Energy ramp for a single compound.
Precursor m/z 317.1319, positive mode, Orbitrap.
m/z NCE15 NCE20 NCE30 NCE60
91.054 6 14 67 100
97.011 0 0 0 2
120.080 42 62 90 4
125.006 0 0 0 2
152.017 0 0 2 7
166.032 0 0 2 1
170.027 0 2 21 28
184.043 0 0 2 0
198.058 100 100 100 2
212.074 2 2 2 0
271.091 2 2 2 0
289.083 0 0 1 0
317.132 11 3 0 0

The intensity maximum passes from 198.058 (C9H12NO2S+) at low energy to 91.054 (C7H7+) at high energy.
Adduct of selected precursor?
[M+H]+
What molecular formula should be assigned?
C17H20N2O2S
How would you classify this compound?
Organoheterocyclic compounds / Thienopyridines
Candidate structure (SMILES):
CCOC(=O)c1c(N)sc2c1CCN(Cc1ccccc1)C2
Title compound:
Tinoridine
